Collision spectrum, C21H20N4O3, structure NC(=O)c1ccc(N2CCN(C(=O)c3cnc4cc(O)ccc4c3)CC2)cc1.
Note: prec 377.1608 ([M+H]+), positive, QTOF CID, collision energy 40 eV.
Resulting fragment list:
ABUNDANT, 30-100%:
172.0398 [C10H6NO2+]	360.1351 [C21H18N3O3+]
LESS ABUNDANT, 5-30%:
144.0449 [C9H6NO+]	174.0555 [C10H8NO2+]	189.1032 [C11H13N2O+]	241.0981 [C14H13N2O2+]
CCS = 182.2
